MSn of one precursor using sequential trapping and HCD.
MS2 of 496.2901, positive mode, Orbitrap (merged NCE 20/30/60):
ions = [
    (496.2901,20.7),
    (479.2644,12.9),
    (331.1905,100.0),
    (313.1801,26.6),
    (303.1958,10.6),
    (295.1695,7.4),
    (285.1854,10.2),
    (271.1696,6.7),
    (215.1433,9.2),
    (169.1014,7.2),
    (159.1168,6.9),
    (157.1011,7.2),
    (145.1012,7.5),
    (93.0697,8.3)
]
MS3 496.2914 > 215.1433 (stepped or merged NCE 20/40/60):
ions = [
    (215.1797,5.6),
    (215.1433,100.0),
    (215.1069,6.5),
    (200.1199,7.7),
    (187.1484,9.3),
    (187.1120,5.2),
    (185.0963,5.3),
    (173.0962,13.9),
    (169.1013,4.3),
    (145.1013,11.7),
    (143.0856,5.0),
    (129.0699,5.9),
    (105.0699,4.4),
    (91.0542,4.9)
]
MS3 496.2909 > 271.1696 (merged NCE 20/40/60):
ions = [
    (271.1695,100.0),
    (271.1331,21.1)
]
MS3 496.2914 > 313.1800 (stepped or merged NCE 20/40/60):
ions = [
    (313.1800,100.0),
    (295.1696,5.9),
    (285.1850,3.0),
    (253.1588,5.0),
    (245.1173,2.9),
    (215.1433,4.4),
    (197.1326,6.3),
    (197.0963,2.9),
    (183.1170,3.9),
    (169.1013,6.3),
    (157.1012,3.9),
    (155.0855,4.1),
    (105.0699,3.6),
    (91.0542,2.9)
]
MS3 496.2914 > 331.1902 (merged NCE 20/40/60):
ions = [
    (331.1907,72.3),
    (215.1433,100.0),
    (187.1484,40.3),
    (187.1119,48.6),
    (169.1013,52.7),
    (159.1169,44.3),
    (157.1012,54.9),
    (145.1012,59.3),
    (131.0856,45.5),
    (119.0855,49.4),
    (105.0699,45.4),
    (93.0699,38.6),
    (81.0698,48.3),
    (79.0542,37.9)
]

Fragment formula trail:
C26H42NO8+ -(C11H23NO7)-> C15H19O+
C26H42NO8+ -(C8H19NO6)-> C18H23O2+
C26H42NO8+ -(C6H17NO5)-> C20H25O3+
C26H42NO8+ -(C6H15NO4)-> C20H27O4+
PRECURSOR_TYPE: [M+NH4]+
Which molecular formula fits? C26H38O8
Inferred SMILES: CC(=O)OC1C(OC(=O)C(C)C)C2(C)OC3(CCC2(C)C2CCCC4(CO4)C12C)COC(=O)C3
